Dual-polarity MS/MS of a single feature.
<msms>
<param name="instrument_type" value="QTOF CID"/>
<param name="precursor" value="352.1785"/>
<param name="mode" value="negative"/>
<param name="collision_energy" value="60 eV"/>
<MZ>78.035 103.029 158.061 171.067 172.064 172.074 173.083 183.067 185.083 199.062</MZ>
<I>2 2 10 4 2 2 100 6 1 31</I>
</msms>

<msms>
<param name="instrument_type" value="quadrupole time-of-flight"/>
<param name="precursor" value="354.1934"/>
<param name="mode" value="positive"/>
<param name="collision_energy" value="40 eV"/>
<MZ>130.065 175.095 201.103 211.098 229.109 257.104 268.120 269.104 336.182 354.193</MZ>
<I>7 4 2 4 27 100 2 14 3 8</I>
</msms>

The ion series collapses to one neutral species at 353.1858 from 352.1785 as [M-H]-, 353.1861 from 354.1934 as [M+H]+.
Q: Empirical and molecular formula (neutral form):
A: C19H23N5O2
Q: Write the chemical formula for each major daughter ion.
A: from the [M+H]+ precursor, 269.104 C14H13N4O2+, 257.104 C13H13N4O2+, 229.109 C12H13N4O+, 211.098 C12H11N4+
Q: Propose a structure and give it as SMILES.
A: c1(C)c(-c2ccncc2)n[nH]c1NC(=O)C1CC(=O)N(C2CCCC2)C1
